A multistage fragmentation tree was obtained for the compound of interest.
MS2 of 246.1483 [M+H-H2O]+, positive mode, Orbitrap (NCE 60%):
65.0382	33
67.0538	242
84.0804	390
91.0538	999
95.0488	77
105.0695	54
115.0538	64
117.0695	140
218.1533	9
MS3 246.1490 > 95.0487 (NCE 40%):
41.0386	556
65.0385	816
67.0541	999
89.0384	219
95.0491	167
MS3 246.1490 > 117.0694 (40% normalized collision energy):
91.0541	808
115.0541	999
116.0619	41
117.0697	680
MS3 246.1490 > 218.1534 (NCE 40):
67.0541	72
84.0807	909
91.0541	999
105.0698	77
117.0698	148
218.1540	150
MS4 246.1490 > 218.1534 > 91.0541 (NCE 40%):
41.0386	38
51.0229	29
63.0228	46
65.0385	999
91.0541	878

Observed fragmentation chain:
C15H20NO2+ -(C9H13NO)-> C6H7O+
C15H20NO2+ -(C6H11NO2)-> C9H9+
C15H20NO2+ -(CO)-> C14H20NO+ -(C7H13NO)-> C7H7+
Question: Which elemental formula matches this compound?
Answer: C15H21NO3
Question: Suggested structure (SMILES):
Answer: O=C(O)C1(NC(CO)Cc2ccccc2)CCCC1
